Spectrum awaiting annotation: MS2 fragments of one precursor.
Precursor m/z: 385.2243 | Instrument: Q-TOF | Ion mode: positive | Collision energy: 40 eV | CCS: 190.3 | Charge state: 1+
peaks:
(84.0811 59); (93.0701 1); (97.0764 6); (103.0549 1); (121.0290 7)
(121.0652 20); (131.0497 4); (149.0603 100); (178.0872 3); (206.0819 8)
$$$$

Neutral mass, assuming [M+H]+: 385.2243 - 1.0073 = 384.2170 Da.
Formula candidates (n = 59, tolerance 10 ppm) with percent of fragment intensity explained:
C14H28N10OS +0.5 ppm, 100%
C18H29FN4O4 -0.7 ppm, 100%
C21H28N4O3 +2.3 ppm, 100%
Parsimony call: C21H28N4O3 (+2.3 ppm, RDBE 10) beats C14H28N10OS, which covers the fragments equally but needs more heteroatom kinds.
Fragment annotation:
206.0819 C11H12NO3+, loss of C10H17N3
178.0872 C10H12NO2+, loss of C11H17N3O
149.0603 C9H9O2+, loss of C12H20N4O
131.0497 C9H7O+, loss of C12H22N4O2
121.0652 C8H9O+, loss of C13H20N4O2
121.0290 C7H5O2+, loss of C14H24N4O
97.0764 C5H9N2+, loss of C16H20N2O3
84.0811 C5H10N+, loss of C16H19N3O3; tetrahydropyridinium (piperidine type)
Fragment-to-structure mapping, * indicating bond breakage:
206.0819 *C(=O)CNC(=O)c1ccccc1OCC
178.0872 *CNC(=O)c1ccccc1OCC
149.0603 *C(=O)c1ccccc1OCC
121.0652 *c1ccccc1OCC
Output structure CCOc1ccccc1C(=O)NCC(=O)N1CCCC(n2ccnc2CC)C1, formula C21H28N4O3.
